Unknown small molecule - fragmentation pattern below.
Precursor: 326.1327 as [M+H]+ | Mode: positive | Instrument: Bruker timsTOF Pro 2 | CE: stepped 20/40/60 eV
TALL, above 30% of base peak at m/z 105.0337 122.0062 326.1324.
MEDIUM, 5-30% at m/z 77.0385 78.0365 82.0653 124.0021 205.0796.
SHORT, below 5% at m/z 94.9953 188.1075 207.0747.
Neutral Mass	325.1249
Precursor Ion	C18H20N3OS+
Fragments	205.0796 C11H13N2S+; 122.0062 C6H4NS+; 105.0337 C7H5O+; 82.0653 C5H8N+; 77.0385 C6H5+
Diagnostic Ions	105.0337 = benzoyl; 77.0385 = phenyl
Formula	C18H19N3OS
Rdbe	11
Groups	amide; tertiary amine; nitrile; benzene ring; piperidine; thiophene
Smiles	C1(NC(=O)c2ccccc2)CCN(Cc2cc(C#N)cs2)CC1
